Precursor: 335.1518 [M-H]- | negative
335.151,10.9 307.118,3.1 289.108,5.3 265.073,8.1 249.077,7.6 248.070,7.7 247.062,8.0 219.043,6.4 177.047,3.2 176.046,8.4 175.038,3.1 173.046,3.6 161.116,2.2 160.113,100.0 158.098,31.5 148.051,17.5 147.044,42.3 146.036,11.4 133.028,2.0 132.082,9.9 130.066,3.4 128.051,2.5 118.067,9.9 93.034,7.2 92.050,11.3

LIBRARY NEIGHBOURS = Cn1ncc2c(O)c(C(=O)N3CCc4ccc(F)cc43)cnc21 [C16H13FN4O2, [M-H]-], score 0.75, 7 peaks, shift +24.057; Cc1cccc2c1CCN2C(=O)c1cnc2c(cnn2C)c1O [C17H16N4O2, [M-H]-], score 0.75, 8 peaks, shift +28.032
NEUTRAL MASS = 336.1586
FORMULA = C19H20N4O2
PRECURSOR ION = C19H19N4O2-
FRAGMENTS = 160.113 C11H14N-; 158.098 C11H12N-; 148.051 C7H6N3O-
SMILES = Cn1ncc2c(O)c(C(=O)N(CC3CCC3)c3ccccc3)cnc21
INSTRUMENT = Bruker timsTOF Pro 2
COLLISION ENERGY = 40 eV
CCS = 182.5
